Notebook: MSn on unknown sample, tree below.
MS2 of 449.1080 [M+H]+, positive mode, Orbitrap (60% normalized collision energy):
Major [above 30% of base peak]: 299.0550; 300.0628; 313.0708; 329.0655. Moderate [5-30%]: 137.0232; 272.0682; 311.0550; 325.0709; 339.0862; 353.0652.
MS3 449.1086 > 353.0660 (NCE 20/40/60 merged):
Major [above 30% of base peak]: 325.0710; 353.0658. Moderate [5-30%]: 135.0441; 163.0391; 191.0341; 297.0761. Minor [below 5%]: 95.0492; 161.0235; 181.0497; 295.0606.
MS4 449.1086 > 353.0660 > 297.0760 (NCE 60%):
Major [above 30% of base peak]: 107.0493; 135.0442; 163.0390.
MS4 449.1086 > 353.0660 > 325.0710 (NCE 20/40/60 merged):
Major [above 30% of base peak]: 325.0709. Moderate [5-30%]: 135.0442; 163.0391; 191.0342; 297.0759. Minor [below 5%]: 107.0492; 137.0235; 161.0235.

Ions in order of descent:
C21H21O11+ -(C2H8O4)-> C19H13O7+ -(C2O2)-> C17H13O5+
C21H21O11+ -(C2H8O4)-> C19H13O7+ -(CO)-> C18H13O6+
1. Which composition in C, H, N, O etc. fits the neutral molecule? C21H20O11
2. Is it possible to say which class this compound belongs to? Phenylpropanoids and polyketides > Flavonoids > Flavonoid glycosides
3. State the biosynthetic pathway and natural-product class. Shikimates and Phenylpropanoids; Flavonoids; Flavones
4. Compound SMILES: C(O)C1OC(c2c(O)cc(O)c3c(=O)cc(-c4ccc(O)c(O)c4)oc23)C(O)C(O)C1O
5. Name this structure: Orientin
6. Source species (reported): Passiflora incarnata, Vitex polygama, Trollius chinensis, Retama sphaerocarpa, among others
